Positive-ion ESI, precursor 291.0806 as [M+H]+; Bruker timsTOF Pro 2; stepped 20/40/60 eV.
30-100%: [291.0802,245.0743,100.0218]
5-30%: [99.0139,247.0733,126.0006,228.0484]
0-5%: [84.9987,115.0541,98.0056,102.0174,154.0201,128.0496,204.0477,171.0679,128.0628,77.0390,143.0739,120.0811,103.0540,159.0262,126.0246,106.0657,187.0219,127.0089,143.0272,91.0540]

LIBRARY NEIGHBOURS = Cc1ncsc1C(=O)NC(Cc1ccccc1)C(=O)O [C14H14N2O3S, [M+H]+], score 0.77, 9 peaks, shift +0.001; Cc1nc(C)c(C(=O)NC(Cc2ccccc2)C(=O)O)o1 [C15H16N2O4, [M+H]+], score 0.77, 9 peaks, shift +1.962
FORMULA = C14H14N2O3S
NAME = 2-[(2-methyl-1,3-thiazol-5-yl)formamido]-3-phenylpropanoic acid
SMILES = c1ccccc1CC(NC(=O)c1cnc(C)s1)C(=O)O
